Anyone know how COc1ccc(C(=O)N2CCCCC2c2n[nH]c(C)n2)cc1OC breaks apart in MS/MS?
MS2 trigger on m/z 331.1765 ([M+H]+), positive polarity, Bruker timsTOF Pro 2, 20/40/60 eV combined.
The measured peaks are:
165.0560  100 C9H9O3+, 331.1766  13 C17H23N4O3+
137.0610  10 C8H9O2+, 77.0392  5 C6H5+
122.0371  5, 94.0420  3
109.0658  2 C7H9O+
CCS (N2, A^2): 180.9
